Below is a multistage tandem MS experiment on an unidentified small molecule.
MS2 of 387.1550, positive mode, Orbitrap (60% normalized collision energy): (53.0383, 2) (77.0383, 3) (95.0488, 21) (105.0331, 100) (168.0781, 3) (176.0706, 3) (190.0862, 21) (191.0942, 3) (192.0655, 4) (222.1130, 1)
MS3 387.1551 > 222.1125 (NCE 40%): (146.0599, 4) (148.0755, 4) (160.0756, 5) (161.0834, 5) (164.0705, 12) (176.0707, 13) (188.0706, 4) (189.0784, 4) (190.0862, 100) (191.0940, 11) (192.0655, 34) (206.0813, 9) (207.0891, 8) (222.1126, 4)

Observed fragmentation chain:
C20H23N2O6+ -(C8H7NO3)-> C12H16NO3+
{"adduct": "[M+H]+", "formula": "C20H22N2O6", "smiles": "COc1cc(N2CC(CNC(=O)c3ccccc3)OC2=O)cc(OC)c1OC"}
